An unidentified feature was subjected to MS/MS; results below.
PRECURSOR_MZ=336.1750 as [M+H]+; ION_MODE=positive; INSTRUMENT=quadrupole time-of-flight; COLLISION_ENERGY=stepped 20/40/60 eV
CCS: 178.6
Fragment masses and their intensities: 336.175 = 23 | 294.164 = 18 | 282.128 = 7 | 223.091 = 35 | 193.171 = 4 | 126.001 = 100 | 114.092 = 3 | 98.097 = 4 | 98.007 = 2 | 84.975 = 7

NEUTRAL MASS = 335.1667
PRECURSOR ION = C17H26N3O2S+
FRAGMENTS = 294.164 C15H24N3OS+; 282.128 C13H20N3O2S+; 223.091 C11H15N2OS+; 193.171 C12H21N2+; 126.001 C5H4NOS+
NEUTRAL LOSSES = C2H2O (ketene) to 294.164
FORMULA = C17H25N3O2S
RDBE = 7
GROUPS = amide
SMILES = CC(=O)N(C1CCC1)C1CCCN(C(=O)c2csnc2C)CC1
